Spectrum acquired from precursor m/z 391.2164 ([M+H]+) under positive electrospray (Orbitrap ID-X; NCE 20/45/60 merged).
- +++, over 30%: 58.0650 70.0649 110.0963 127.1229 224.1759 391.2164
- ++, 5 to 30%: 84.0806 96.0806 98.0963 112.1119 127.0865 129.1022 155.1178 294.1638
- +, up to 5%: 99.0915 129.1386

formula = C20H30N4O2S
groups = amide, secondary amine, tertiary amine, piperidine, pyrrolidine, thiophene
smiles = O=C(NCC1CCCN(CC(=O)N2CCc3sccc3C2)C1)C1CCCN1
name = N-{[1-(2-oxo-2-{4H,5H,6H,7H-thieno[3,2-c]pyridin-5-yl}ethyl)piperidin-3-yl]methyl}pyrrolidine-2-carboxamide
